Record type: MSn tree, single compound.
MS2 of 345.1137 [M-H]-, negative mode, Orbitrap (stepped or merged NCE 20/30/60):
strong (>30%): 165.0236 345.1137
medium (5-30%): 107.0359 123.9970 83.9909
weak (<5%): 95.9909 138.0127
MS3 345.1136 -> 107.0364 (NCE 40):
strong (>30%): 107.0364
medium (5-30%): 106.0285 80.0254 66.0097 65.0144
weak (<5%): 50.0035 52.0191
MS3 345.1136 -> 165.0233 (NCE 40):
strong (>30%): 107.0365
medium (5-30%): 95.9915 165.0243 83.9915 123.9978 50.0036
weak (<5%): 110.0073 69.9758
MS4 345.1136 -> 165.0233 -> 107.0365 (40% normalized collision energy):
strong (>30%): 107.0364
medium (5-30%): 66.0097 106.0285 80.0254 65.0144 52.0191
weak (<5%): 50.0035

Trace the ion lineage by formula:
C15H17N6O2S- -(C11H14N2O2S)-> C4H3N4-
C15H17N6O2S- -(C9H12N2O2)-> C6H5N4S- -(C2H2S)-> C4H3N4-
1. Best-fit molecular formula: C15H18N6O2S
2. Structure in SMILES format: C12(CCC1)NC(=O)CCC2NC(=O)Nc1cn[nH]c1-c1nccs1
